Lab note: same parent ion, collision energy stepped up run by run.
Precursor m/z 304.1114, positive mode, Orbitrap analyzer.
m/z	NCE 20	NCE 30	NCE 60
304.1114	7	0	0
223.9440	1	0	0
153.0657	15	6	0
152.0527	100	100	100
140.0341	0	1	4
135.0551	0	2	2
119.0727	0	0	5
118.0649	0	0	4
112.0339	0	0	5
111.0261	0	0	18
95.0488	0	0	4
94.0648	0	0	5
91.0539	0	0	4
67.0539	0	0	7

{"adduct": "[M+H]+", "formula": "C15H17N3O2S", "smiles": "CN(Cc1nc2c(s1)CCCC2)C(=O)c1ccc[nH]c1=O"}
